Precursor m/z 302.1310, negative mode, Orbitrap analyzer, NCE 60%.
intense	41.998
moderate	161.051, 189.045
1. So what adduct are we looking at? [M-H]-
2. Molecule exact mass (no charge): 303.1383
3. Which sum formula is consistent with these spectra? C16H18FN3O2
4. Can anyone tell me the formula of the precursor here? C16H17FN3O2-
5. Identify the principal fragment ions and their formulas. 41.998 CNO-
6. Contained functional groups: amide, benzene ring, pyrimidine, aryl fluoride
7. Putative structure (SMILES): CC(C)CNC(=O)Cn1cnc(-c2ccc(F)cc2)cc1=O
